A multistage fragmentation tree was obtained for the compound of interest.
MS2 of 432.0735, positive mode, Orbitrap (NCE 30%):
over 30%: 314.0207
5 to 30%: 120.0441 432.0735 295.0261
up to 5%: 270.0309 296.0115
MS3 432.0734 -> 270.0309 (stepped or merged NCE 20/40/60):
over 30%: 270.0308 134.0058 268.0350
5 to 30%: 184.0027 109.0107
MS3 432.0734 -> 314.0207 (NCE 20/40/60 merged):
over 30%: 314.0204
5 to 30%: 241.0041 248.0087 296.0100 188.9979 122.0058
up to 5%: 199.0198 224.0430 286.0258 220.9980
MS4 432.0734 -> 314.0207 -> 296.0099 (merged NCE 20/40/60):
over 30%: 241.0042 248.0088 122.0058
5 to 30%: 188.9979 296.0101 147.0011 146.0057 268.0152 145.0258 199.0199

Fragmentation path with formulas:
C19H13F3N5O2S+ -(C8H6N2O2)-> C11H7F3N3S+
- Adduct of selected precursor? [M+H]+
- What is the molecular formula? C19H12F3N5O2S
- Structure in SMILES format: O=C(NN=Cc1cccc(O)c1)c1cc2nc(-c3cccs3)cc(C(F)(F)F)n2n1
